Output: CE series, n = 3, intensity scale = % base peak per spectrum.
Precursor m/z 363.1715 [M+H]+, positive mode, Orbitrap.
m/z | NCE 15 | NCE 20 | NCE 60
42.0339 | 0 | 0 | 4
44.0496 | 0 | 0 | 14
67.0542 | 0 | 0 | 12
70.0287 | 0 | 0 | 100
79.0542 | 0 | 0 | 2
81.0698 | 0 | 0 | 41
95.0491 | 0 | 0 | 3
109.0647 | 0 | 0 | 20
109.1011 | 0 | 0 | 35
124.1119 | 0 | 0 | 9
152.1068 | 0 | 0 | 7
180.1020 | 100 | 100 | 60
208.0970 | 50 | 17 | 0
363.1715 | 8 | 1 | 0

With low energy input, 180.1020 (C10H14NO2+) is the prominent product ion; with high energy input, 70.0287 (C3H4NO+) is.
What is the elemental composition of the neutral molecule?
C19H23FN2O4
Any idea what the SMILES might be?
CCOc1cc(F)ccc1NC(=O)C(C)N1C(=O)C2CCCCC2C1=O
State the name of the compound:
2-(1,3-dioxo-octahydro-1H-isoindol-2-yl)-N-(2-ethoxy-4-fluorophenyl)propanamide
